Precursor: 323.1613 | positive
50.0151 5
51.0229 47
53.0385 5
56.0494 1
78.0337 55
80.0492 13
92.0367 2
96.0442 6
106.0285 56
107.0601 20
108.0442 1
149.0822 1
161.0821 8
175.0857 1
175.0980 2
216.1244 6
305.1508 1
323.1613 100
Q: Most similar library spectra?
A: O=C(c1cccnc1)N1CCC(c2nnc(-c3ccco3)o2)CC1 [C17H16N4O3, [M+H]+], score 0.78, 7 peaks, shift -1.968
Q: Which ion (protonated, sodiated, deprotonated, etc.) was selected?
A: [M+H]+
Q: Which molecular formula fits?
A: C17H18N6O
Q: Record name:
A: 1-{5-METHYL-[1,2,4]TRIAZOLO[4,3-A]PYRIDIN-3-YL}-4-(PYRIDINE-3-CARBONYL)PIPERAZINE
Q: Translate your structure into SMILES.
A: Cc1cccc2nnc(N3CCN(C(=O)c4cccnc4)CC3)n12
Q: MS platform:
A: Orbitrap ID-X, MSn scans merged into one pseudo-MS2
Q: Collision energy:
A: merged NCE 20/40/45/60
